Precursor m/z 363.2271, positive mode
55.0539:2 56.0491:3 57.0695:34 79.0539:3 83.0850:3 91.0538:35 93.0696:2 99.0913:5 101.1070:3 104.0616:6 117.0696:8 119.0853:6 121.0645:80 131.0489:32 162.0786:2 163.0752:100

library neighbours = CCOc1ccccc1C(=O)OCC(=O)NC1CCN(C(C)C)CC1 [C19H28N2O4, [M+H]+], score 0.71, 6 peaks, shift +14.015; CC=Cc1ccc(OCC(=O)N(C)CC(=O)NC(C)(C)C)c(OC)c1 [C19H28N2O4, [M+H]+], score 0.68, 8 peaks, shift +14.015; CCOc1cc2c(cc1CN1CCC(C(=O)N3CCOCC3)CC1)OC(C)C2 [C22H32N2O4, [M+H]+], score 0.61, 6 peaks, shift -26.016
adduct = [M+H]+
formula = C20H30N2O4
rdbe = 7
smiles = COC(=O)Cc1ccc(CN2CCN(C(=O)OC(C)(C)C)C(C)C2)cc1
instrument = Orbitrap ID-X
collision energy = NCE 60
